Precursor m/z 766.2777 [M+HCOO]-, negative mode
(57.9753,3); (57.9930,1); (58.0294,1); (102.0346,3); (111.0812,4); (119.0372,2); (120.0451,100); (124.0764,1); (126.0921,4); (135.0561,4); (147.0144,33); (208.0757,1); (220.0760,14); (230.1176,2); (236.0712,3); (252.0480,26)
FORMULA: C41H43N3O7S
SMILES: c1cc(CO)ccc1C1CC(CSc2nc(-c3ccccc3)c(-c3ccccc3)o2)OC(c2ccc(NC(=O)CCCCCCC(=O)NO)cc2)O1
NAME: Tubacin
INSTRUMENT: Orbitrap ID-X
COLLISION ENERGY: NCE 60
